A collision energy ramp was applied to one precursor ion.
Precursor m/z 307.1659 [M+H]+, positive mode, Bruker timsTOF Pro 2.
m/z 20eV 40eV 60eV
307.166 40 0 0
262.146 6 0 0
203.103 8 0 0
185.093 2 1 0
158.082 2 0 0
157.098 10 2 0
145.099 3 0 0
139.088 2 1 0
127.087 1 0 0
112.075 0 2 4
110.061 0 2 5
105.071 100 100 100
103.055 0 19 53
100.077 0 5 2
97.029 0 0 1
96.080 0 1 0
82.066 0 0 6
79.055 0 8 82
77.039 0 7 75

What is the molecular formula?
C16H22N2O4
Q: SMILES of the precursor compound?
O=C(N)C1(O)CCCN(C(=O)COCCc2ccccc2)C1
